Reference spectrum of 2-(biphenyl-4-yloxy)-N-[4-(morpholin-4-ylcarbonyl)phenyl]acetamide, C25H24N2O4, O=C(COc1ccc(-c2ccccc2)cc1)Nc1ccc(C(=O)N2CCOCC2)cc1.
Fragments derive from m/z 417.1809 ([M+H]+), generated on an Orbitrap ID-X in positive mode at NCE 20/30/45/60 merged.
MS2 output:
Large (above 30% of base peak): [330.1123 / 417.1807 / 160.0391]
Medium (5-30%): [120.0440 / 105.0569 / 132.0440 / 133.0519 / 121.0280]
